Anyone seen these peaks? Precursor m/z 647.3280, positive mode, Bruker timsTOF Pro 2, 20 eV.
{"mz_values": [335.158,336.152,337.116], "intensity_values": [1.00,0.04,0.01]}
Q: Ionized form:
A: [2M+Na]+
Q: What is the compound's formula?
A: C16H20N6O
Q: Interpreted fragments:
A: 335.158 C16H20N6NaO+
